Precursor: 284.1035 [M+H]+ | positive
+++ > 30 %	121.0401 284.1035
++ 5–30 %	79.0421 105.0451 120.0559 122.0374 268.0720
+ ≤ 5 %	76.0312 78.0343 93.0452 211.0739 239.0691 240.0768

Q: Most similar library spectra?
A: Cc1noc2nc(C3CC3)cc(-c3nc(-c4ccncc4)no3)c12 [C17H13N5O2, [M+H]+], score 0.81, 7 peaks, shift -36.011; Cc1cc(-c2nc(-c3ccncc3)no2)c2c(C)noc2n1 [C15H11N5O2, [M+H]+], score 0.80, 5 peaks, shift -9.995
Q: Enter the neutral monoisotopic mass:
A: 283.0957
Q: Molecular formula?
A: C15H13N3O3
Q: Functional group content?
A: methoxy; benzene ring; pyridine
Q: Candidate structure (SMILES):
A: COc1ccc(-c2nc(-c3ccncc3)no2)cc1OC
Q: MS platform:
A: Bruker timsTOF Pro 2
Q: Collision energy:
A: 20/40/60 eV combined
Q: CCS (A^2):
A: 173.7
